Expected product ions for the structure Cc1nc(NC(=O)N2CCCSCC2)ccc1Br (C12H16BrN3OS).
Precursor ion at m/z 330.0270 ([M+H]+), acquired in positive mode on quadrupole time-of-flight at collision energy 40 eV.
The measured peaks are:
* mz:90.037 | height:5 | assignment:C3H8NS+
* mz:101.043 | height:14 | assignment:C5H9S+
* mz:116.015 | height:5
* mz:118.068 | height:45 | assignment:C5H12NS+
* mz:142.948 | height:4
* mz:169.961 | height:34 | assignment:C6H5BrN+
* mz:212.966 | height:100 | assignment:C7H6BrN2O+
* mz:213.962 | height:5 | assignment:C6H5BrN3O+
